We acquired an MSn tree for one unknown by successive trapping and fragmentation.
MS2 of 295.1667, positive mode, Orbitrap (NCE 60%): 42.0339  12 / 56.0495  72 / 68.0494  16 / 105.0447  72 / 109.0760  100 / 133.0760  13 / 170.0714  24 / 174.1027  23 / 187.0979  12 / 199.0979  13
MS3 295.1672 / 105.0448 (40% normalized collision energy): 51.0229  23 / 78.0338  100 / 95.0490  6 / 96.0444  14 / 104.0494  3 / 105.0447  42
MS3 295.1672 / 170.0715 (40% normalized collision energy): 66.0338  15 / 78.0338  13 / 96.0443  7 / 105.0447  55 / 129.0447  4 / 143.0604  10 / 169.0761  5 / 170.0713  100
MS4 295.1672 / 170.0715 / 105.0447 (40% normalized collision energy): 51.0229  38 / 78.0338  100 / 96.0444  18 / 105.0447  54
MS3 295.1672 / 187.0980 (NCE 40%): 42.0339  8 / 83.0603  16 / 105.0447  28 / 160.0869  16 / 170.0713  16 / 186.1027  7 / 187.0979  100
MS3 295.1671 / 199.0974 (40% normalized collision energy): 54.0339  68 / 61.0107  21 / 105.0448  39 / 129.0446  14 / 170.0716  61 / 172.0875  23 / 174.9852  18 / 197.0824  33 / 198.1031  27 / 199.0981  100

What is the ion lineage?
C16H19N6+, minus C10H14N4 gives C6H5N2+
C16H19N6+, minus C6H11N3 gives C10H8N3+, minus C4H3N gives C6H5N2+
C16H19N6+, minus C6H8N2 gives C10H11N4+
C16H19N6+, minus C5H8N2 gives C11H11N4+
1. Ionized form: [M+H]+
2. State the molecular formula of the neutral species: C16H18N6
3. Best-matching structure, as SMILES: Cc1cc(Nc2c(C)nn(C)c2C)nc(-c2cccnc2)n1
